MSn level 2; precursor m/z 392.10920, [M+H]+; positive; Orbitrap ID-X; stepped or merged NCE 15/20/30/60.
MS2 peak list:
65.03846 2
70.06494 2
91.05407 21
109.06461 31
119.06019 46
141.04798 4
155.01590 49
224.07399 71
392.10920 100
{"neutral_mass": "391.1024", "precursor_ion": "C18H22N3O3S2+", "fragments": "224.07399 C11H14NO2S+; 155.01590 C7H7O2S+; 141.04798 C6H9N2S+; 91.05407 C7H7+", "diagnostic_ions": "70.06494 = pyrrolinium (proline/pyrrolidine immonium)", "formula": "C18H21N3O3S2", "rdbe": "10", "groups": "amide; sulfonamide; benzene ring; pyrrolidine; thiazole", "smiles": "Cc1ccc(S(=O)(=O)N2CCCC2C(=O)Nc2nc3c(s2)CCC3)cc1"}
